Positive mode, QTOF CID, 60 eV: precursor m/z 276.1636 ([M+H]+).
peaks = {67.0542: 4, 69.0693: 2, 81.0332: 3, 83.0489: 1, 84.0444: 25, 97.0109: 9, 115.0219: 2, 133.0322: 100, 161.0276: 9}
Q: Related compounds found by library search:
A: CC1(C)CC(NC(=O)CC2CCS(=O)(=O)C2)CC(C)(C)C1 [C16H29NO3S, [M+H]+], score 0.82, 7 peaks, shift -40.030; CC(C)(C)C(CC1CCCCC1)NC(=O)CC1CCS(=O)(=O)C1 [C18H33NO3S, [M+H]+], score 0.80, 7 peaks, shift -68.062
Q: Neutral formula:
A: C13H25NO3S
Q: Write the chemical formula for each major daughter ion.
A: 161.0276 C6H9O3S+, 133.0322 C5H9O2S+, 84.0444 C4H6NO+, 67.0542 C5H7+
Q: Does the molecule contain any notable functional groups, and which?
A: amide, sulfone
Q: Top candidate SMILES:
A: CCC(CC)(CC)NC(=O)CC1CCS(=O)(=O)C1
